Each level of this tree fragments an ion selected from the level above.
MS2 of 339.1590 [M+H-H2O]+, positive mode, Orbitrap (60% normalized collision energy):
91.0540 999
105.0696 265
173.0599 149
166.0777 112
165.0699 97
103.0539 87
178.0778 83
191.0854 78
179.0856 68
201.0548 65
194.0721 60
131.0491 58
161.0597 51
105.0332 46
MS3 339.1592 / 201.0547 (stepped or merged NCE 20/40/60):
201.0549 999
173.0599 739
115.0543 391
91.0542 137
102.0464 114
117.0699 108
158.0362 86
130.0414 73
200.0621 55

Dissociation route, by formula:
C21H23O4+, minus C9H14O gives C12H9O3+
FORMULA: C21H24O5
SMILES: COc1cc(CCc2ccccc2)c(C(=O)O)c2c1CC(C(C)(C)O)O2
